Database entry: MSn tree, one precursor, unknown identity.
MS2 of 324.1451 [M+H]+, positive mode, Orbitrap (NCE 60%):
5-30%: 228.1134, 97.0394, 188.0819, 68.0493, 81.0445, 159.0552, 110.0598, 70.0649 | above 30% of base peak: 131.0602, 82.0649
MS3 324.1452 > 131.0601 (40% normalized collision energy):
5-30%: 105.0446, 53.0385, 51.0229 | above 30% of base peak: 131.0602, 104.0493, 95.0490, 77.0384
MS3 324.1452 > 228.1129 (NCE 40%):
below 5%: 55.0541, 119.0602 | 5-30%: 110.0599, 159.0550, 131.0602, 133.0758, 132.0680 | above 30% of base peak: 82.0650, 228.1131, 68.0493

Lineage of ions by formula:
C17H18N5O2+ -(C9H11N3O2)-> C8H7N2+
C17H18N5O2+ -(C4H4N2O)-> C13H14N3O+
Question: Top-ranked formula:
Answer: C17H17N5O2
Question: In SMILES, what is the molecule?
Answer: O=C(Cn1cnc2ccccc21)N1CCC(Oc2cnccn2)C1
